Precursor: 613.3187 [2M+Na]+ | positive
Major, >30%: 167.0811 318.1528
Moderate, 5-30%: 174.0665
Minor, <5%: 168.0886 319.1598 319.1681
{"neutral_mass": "295.1644", "formula": "C13H21N5O3", "smiles": "CCc1cc(NC(=O)N2CCOC(C(=O)NC)C2)n(C)n1", "name": "N4-(3-ethyl-1-methyl-1H-pyrazol-5-yl)-N2-methylmorpholine-2,4-dicarboxamide", "instrument": "Bruker timsTOF Pro 2", "collision_energy": "60 eV", "ccs": "238.8"}
